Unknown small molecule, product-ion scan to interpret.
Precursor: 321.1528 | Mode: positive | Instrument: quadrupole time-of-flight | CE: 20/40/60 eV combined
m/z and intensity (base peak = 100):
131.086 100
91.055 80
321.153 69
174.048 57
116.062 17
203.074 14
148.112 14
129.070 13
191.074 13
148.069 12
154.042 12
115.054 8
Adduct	[M+H]+
Precursor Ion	C16H19F2N4O+
Fragments	203.074 C7H9F2N4O+, 174.048 C6H6F2N3O+, 148.112 C10H14N+, 131.086 C10H11+, 91.055 C7H7+
Formula	C16H18F2N4O
Groups	urea; benzene ring; pyrazole
Smiles	O=C(NCC1CC1c1ccccc1)Nc1ccn(CC(F)F)n1
